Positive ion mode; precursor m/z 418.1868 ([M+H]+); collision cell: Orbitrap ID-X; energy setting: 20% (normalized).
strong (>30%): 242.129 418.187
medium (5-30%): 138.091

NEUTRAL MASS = 417.1801
FORMULA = C23H23N5O3
FRAGMENTS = 242.129 C14H16N3O+
SMILES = n1(CC2CCN(c3cc(=O)n4ccccc4n3)CC2)cnc2cc(OC)ccc2c1=O
